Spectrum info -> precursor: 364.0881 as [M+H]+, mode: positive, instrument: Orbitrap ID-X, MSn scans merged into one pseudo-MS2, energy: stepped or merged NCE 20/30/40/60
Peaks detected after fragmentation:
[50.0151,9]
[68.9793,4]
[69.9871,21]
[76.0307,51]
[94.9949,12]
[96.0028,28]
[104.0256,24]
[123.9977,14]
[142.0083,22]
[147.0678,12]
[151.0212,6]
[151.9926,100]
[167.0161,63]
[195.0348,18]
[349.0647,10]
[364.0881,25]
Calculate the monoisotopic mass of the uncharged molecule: 363.0808
Q: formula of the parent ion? C17H19ClN3O2S+
Peak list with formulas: 349.0647 C16H16ClN3O2S+; 167.0161 C8H7O2S+; 96.0028 C5H4S+; 94.9949 C5H3S+; 76.0307 C6H4+
Calculated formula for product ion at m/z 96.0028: C5H4S+
Annotated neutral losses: CH3 (a methyl radical) to 349.0647
Deduce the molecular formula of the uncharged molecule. C17H18ClN3O2S
Calculate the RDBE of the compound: 10
Groups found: amide; benzene ring; pyridine; piperazine; aryl chloride
Translate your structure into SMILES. C[S+]([O-])c1cccc(C(=O)N2CCN(c3ccc(Cl)cn3)CC2)c1
